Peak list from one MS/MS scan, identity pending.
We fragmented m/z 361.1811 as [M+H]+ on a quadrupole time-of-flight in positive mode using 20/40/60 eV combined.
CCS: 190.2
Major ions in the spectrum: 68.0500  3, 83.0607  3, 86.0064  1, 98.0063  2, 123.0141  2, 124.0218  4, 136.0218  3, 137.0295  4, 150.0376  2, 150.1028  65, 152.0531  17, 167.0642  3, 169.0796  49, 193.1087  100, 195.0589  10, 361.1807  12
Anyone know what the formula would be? C17H24N6OS. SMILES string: n1c(CC)nc2n1CCCC2NC(=O)N1CCC(c2nccs2)CC1.
